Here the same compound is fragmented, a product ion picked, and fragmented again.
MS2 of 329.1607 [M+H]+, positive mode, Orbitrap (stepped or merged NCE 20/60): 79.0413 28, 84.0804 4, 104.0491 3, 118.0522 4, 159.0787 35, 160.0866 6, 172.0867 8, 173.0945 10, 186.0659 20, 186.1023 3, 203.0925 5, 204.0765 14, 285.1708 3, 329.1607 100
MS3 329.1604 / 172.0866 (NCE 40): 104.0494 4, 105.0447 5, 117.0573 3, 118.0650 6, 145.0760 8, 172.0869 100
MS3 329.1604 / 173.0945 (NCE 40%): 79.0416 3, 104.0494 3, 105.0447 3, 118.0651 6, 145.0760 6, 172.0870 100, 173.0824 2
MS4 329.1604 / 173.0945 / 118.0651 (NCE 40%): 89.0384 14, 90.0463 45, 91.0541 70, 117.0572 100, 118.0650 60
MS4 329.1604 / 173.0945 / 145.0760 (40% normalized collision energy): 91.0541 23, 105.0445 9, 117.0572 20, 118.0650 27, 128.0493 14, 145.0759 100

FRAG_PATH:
C17H21N4O3+, minus C7H11NO3 gives C10H10N3+
C17H21N4O3+, minus C7H10NO3 gives C10H11N3+, minus C2H3N2 gives C8H8N+
C17H21N4O3+, minus C7H10NO3 gives C10H11N3+, minus CH2N gives C9H9N2+
formula	C17H20N4O3
smiles	Cn1nc(-c2ccncc2)cc1C(=O)N1CCCCC1CC(=O)O
